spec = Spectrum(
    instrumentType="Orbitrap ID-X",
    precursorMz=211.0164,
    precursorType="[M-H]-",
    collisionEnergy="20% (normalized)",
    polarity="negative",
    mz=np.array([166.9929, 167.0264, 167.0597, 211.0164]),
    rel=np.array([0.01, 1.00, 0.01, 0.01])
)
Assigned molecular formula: C10H9ClO3. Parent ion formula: C10H8ClO3-. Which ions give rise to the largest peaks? 167.0264 C9H8ClO-. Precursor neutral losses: CO2 (carbon dioxide) to 167.0264. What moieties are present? carboxylic acid; benzene ring; aryl chloride. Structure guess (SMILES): O=C(O)C1COc2ccc(Cl)cc2C1.
